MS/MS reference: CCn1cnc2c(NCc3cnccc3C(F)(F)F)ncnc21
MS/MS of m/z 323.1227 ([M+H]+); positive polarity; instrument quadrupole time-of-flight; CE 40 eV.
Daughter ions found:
323.1230 = 9
295.0930 = 4
283.1110 = 7
278.0652 = 4
255.0799 = 9
235.0740 = 7
163.0858 = 5
160.0375 = 100
140.0313 = 14
135.0547 = 29
133.0266 = 6
108.0438 = 3
CCS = 168.8
